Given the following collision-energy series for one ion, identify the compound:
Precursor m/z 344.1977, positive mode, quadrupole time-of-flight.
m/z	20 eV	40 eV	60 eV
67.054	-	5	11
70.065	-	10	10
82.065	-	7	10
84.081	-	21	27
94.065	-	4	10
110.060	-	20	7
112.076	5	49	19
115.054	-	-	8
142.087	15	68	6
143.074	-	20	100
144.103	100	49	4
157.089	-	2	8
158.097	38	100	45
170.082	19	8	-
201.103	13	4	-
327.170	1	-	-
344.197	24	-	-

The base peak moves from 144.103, C7H14NO2+, at the lowest energy to 143.074, C10H9N+, at the highest.
Adduct	[M+H]+
Fragments	201.103 C12H13N2O+, 170.082 C8H12NO3+, 158.097 C11H12N+, 144.103 C7H14NO2+, 143.074 C10H9N+, 142.087 C7H12NO2+, 112.076 C6H10NO+, 110.060 C6H8NO+
Formula	C19H25N3O3
Smiles	C1(C(=O)OC)CCN(C(=O)NCCc2c[nH]c3c(C)cccc23)CC1
